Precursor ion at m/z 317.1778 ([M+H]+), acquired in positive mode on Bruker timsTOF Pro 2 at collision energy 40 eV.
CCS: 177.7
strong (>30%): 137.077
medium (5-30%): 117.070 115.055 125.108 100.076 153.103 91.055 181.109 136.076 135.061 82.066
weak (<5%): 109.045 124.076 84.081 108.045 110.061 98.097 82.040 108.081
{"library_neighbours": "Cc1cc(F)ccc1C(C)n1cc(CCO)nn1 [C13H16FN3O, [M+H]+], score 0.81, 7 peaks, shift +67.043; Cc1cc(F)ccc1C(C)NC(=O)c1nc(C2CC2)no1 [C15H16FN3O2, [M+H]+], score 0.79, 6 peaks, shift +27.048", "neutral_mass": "316.1699", "candidate_formulas": "C17H21FN4O (+1.8 ppm), C12H27F2N2O3P (-7.0 ppm), C11H26ClFN4O3 (+8.8 ppm); 25 CHNOPSFCl formulas within 10 ppm", "formula": "C17H21FN4O", "fragments": "181.109 C8H13N4O+, 137.077 C9H10F+, 135.061 C9H8F+, 117.070 C9H9+, 100.076 C5H10NO+", "smiles": "Cc1cc(F)ccc1C(C)n1cc(CN2CCCCC2=O)nn1"}
